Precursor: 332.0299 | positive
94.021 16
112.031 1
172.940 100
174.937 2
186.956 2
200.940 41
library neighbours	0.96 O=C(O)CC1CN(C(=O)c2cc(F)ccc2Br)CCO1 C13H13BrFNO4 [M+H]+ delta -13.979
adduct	[M+H]+
formula	C13H15BrFNO3
groups	amide; alcohol; methoxy; benzene ring; pyrrolidine; aryl fluoride; aryl bromide
smiles	COC1CC(CO)N(C(=O)c2cc(F)cc(Br)c2)C1
instrument	Bruker timsTOF Pro 2
collision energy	60 eV
ccs	166.1
